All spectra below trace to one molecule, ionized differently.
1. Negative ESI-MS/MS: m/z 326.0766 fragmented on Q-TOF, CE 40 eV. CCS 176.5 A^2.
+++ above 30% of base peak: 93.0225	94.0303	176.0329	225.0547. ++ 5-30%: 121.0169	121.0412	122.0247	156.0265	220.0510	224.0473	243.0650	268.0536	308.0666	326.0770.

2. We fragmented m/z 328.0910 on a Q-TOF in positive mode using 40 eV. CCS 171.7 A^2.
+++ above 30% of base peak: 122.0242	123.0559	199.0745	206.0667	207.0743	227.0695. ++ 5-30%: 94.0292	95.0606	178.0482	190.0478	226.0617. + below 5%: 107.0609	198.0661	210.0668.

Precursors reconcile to 327.0839 from 326.0766 as [M-H]-, 327.0837 from 328.0910 as [M+H]+.
Q: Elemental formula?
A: C14H12F3N3O3
Q: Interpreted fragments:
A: from the [M-H]- precursor, 176.0329 C7H5F3NO-, 122.0247 C6H4NO2-, 121.0169 C6H3NO2-, 94.0303 C5H4NO-, 93.0225 C5H3NO-
Q: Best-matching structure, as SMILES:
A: O=C(NCc1ccnc(OCC(F)(F)F)c1)c1cccnc1O
